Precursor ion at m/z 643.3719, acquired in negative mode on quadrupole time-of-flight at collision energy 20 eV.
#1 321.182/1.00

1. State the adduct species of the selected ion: [2M-H]-
2. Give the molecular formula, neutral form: C17H26N2O4
